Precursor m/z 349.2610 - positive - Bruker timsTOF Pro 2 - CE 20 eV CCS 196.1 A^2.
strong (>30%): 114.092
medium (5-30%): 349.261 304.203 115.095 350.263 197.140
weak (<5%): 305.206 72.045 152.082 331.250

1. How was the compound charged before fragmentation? [M+H]+
2. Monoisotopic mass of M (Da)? 348.2525
3. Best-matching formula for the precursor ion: C19H33N4O2+
4. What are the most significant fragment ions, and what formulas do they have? 304.203 C17H26N3O2+, 197.140 C9H17N4O+, 114.092 C6H12NO+
5. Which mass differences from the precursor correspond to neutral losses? C2H7N (dimethylamine or ethylamine) to 304.203
6. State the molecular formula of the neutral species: C19H32N4O2
7. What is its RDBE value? 6
8. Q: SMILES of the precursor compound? CC(C)C1CCC(C(=O)Nc2ccn(CCCC(=O)N(C)C)n2)CC1
